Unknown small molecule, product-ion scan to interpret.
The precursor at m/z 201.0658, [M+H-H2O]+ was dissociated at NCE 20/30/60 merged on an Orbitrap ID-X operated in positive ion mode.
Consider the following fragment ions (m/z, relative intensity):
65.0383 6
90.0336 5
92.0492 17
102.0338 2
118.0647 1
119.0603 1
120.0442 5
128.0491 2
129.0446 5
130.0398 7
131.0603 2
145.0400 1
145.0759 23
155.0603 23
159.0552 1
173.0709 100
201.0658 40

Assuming [M+H-H2O]+, what neutral mass results? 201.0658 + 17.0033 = 218.0691 Da.
Searched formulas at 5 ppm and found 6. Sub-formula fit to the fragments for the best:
C11H10N2O3 -0.2 ppm, 96%
C8H14ClF3O +2.6 ppm, 0%
C6H11ClN6O +3.7 ppm, 14%
The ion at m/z 173.0709 discriminates the candidates: C11H10N2O3 gives C10H9N2O+, while C6H11ClN6O offers no subformula.
Scoring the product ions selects C11H10N2O3 (mass error -0.2 ppm, RDBE 8).
Which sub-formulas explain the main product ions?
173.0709 C10H9N2O+, loss of carbon monoxide (CO)
155.0603 C10H7N2+, loss of formic acid (or H2O + CO) (CH2O2)
145.0759 C9H9N2+, loss of C2O2
129.0446 C8H5N2+, loss of C3H4O2
Explained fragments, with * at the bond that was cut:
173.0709 *CCc1nc2ccccc2[nH]c1=O
The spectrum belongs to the C11H10N2O3 compound O=C(O)CCc1nc2ccccc2[nH]c1=O.
